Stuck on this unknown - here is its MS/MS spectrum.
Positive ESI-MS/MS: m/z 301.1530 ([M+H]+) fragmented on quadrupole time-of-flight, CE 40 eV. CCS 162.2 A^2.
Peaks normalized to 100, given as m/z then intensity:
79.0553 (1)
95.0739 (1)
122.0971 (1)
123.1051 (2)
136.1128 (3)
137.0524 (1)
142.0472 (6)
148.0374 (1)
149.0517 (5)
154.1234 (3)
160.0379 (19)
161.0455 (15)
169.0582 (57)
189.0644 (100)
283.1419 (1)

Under [M+H]+, neutral M equals 301.1530 - 1.0073 = 300.1457 Da.
Mass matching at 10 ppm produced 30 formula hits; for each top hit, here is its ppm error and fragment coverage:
C10H25FN4OS2 +1.1 ppm, 84%
C10H25N2O6P +2.3 ppm, 58%
C15H19F3N2O +2.6 ppm, 98%
C13H16N8O +3.4 ppm, 58%
C12H20N4O5 +7.8 ppm, 58%
The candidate C15H19F3N2O wins on explained fragment intensity; error +2.6 ppm, RDBE 6.
With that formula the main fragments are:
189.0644 C8H8F3N2+, loss of C7H12O
161.0455 C7H6F3N+, loss of C8H14NO
160.0379 C7H5F3N+, loss of C8H15NO
154.1234 C9H16NO+, loss of C6H4F3N
This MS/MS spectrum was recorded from OC1CCN(Cc2ncccc2C(F)(F)F)C12CCCC2, which has the formula C15H19F3N2O.
